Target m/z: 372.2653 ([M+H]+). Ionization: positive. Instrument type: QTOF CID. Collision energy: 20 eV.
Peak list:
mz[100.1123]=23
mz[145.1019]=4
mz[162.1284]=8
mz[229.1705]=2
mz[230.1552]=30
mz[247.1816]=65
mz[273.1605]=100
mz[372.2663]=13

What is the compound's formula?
C22H33N3O2
Index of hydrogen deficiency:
8
Key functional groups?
amide, urea, benzene ring
Compound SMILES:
O=C(CCCNC(=O)NC1CCCCC1)NCC1(c2ccccc2)CCC1
